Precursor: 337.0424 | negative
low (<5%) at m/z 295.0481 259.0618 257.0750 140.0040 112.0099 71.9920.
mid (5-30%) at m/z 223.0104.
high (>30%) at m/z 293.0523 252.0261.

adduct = [M-H]-
formula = C15H15ClN2O3S
fragments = 293.0523 C14H14ClN2OS-
smiles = CC(C)(C(=O)NCc1nc(C(=O)O)cs1)c1ccc(Cl)cc1
instrument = Bruker timsTOF Pro 2
collision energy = 20 eV
ccs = 179.5
